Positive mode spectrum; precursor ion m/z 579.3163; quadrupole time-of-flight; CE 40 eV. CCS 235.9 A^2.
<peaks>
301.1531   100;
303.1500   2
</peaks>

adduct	[2M+Na]+
formula	C15H22N2O3
fragments	301.1531 C15H22N2NaO3+
